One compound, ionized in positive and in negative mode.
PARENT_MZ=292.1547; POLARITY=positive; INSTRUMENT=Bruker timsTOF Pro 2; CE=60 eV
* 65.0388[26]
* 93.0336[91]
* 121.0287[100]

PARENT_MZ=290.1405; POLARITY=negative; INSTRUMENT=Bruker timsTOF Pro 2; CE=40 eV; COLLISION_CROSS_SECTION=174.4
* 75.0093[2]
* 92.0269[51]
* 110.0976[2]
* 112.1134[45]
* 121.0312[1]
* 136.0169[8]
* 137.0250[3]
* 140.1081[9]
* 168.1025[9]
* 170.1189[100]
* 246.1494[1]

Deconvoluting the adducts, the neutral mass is 291.1474 from 292.1547 as [M+H]+, 291.1478 from 290.1405 as [M-H]-.
1. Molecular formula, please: C16H21NO4
2. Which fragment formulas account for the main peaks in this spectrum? from the [M+H]+ precursor, 121.0287 C7H5O2+; 93.0336 C6H5O+; 65.0388 C5H5+
3. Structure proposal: CC1CCCCC1NC(=O)COC(=O)c1ccc(O)cc1
